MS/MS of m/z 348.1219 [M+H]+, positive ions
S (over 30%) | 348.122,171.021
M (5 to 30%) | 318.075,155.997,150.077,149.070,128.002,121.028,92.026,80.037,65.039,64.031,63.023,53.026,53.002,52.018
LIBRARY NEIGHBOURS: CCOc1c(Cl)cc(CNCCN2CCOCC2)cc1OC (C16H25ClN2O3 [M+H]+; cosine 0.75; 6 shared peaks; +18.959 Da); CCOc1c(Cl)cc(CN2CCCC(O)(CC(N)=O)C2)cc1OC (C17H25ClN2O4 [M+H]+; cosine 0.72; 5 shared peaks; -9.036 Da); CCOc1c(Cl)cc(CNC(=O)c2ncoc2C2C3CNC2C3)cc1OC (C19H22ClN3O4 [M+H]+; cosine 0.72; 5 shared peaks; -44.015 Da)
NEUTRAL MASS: 347.1149
CANDIDATE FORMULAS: C16H18ClN5O2 (-0.8 ppm), C12H19FN5O4P (-3.6 ppm), C19H16F3NO2 (+3.8 ppm); 39 CHNOPSFCl formulas within 5 ppm
FORMULA: C16H18ClN5O2
FRAGMENTS: 171.021 C8H8ClO2+, 149.070 C6H7N5+, 128.002 C6H5ClO+
GROUPS: methoxy, benzene ring, aryl chloride
SMILES: CCOc1c(Cl)cc(CNc2ccc3nc(C)nn3n2)cc1OC
INSTRUMENT: Orbitrap ID-X, MSn scans merged into one pseudo-MS2
COLLISION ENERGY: stepped or merged NCE 20/40/45/60
